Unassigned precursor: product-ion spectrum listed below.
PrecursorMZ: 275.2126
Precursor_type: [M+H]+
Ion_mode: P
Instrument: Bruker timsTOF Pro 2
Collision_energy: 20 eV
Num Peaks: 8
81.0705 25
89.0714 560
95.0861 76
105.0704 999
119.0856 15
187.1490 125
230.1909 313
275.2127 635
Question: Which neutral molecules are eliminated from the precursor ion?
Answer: CH3NO (formamide (or NH3 + CO)) to 230.1909
Question: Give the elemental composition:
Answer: C17H26N2O
Question: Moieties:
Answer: amide; secondary amine; benzene ring
Question: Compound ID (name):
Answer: 2-({[1-(3-methylphenyl)cyclohexyl]methyl}amino)propanamide
Question: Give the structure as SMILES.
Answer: Cc1cccc(C2(CNC(C)C(N)=O)CCCCC2)c1
